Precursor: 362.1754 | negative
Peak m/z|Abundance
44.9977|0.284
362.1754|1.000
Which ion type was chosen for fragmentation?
[M+Cl]-
Give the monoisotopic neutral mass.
327.2059
Formula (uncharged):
C18H25N5O
Instrument:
Orbitrap ID-X
Energy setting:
NCE 15/20/60 merged
